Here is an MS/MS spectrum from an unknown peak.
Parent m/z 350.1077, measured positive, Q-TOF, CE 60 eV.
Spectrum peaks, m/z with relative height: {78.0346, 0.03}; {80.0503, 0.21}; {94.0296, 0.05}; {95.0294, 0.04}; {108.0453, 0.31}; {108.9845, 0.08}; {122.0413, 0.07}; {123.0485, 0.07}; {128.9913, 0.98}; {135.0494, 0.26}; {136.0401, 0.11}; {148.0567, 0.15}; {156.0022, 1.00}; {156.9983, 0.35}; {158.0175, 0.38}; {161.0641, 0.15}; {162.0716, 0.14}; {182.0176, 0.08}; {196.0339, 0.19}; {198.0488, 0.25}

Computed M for [M+H]+: 350.1077 - 1.0073 = 349.1004
Of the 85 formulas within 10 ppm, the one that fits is C17H17ClFN3O2 (+3.1 ppm, RDBE 10).
Annotated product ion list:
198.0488 C10H10ClFN+, loss of C7H8N2O2
196.0339 C10H8ClFN+, loss of C7H10N2O2
158.0175 C7H6ClFN+, loss of C10H12N2O2
156.0022 C7H4ClFN+, loss of C10H14N2O2
148.0567 C9H7FN+, loss of C8H11ClN2O2
135.0494 C8H6FN+, loss of C9H12ClN2O2
128.9913 C6H3ClF+, loss of C11H15N3O2
Which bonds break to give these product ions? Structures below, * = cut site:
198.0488 *C1CCN(c2ccc(F)c(Cl)c2)C1
196.0339 *C1CCN(c2ccc(F)c(Cl)c2)C1
128.9913 *c1ccc(F)c(Cl)c1
Record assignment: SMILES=N1(c2ccc(F)c(Cl)c2)CCC(NC(=O)c2ncoc2C2CC2)C1; formula=C17H17ClFN3O2
Stereochemistry: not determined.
